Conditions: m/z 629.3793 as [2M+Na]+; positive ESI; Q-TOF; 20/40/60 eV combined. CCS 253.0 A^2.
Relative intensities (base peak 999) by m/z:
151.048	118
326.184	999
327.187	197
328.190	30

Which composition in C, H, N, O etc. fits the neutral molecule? C17H25N3O2. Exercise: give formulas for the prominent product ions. 326.184 C17H25N3NaO2+, 151.048 C5H8N2NaO2+. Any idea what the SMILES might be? CN(C)C(=O)CNC(=O)N1CCCCCC1c1ccccc1.
